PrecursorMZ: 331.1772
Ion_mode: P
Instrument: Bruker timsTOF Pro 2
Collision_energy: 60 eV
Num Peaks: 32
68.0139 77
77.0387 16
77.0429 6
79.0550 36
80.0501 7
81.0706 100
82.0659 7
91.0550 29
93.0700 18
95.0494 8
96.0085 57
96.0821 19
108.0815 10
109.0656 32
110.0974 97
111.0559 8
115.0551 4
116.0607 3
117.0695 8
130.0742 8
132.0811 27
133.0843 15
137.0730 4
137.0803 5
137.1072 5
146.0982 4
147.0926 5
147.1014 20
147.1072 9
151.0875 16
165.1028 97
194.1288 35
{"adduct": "[M+H]+", "neutral_mass": "330.1692", "precursor_ion": "C17H23N4O3+", "fragments": "194.1288 C10H16N3O+; 165.1028 C9H13N2O+; 110.0974 C7H12N+; 96.0085 C4H2NO2+; 91.0550 C7H7+; 81.0706 C6H9+; 79.0550 C6H7+; 68.0139 C3H2NO+", "formula": "C17H22N4O3", "rdbe": "9", "groups": "amide; pyrrolidine", "smiles": "Cc1noc(C23CCCC2CN(C(=O)c2conc2C(C)C)C3)n1"}
